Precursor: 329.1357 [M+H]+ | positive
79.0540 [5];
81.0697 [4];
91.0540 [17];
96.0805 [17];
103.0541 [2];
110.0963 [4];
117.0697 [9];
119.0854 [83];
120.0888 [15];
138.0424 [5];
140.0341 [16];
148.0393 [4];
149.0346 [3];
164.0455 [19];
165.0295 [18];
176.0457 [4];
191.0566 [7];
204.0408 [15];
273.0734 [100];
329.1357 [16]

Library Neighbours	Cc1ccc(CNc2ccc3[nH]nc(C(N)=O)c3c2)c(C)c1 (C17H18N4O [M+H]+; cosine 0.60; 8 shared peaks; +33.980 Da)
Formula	C15H16N6O3
Precursor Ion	C15H17N6O3+
Smiles	c1(=O)c(-n2ccnn2)c[nH]n1-c1ccc(C(=O)OC(C)(C)C)cn1
Name	IOX4
Instrument	Orbitrap ID-X
Collision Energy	merged NCE 15/20/60
